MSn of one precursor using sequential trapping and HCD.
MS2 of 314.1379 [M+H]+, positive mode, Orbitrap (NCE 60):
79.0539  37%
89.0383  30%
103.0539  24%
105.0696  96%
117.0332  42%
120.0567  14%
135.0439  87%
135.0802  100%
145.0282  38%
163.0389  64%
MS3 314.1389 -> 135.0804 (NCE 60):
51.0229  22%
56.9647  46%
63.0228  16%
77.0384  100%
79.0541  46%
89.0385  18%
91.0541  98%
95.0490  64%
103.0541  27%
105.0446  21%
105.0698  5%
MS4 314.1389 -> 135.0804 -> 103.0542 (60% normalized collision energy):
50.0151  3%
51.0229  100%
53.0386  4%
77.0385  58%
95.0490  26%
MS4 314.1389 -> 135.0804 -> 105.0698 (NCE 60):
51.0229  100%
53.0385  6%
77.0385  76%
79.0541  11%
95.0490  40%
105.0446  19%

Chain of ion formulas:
C18H20NO4+ -(C9H9NO3)-> C9H11O+ -(CH4O)-> C8H7+
C18H20NO4+ -(C9H9NO3)-> C9H11O+ -(CH2O)-> C8H9+
{"formula": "C18H19NO4", "smiles": "COc1ccc(CCNC(=O)C=Cc2ccc(O)c(O)c2)cc1", "name": "N-Caffeoyl O-methyltyramine"}
